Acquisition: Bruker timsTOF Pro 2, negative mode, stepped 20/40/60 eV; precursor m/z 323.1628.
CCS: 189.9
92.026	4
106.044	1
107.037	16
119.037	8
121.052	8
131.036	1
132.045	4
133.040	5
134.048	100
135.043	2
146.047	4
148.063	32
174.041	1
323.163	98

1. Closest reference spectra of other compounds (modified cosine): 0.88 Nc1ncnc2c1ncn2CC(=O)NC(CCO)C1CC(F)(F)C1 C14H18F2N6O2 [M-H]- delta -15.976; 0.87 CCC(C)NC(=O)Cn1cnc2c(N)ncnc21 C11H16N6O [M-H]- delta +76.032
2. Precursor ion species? [M-H]-
3. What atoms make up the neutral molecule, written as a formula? C17H20N6O
4. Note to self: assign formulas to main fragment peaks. 148.063 C6H6N5-, 134.048 C5H4N5-, 121.052 C5H5N4-
5. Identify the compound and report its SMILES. CCCCc1ccc(NC(=O)Cn2cnc3c(N)ncnc32)cc1
6. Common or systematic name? 2-(6-amino-9H-purin-9-yl)-N-(4-butylphenyl)acetamide
